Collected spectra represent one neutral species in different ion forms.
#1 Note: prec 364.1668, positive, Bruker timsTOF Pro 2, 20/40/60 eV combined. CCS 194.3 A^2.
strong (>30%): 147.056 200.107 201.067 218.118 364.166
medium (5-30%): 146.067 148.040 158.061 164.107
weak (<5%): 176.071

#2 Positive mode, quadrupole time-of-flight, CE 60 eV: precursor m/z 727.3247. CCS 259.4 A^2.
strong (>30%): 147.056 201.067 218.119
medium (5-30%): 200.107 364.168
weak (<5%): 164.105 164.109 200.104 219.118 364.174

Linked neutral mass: 363.1595 from 364.1668 as [M+H]+, 363.1587 from 727.3247 as [2M+H]+
1. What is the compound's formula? C21H21N3O3
2. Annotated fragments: from the [2M+H]+ precursor, 218.119 C13H16NO2+; 201.067 C11H9N2O2+; 200.107 C13H14NO+; 147.056 C8H7N2O+
3. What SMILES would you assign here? N(C(=O)CCn1cnc2ccccc2c1=O)c1cccc2c1OC(C)(C)C2
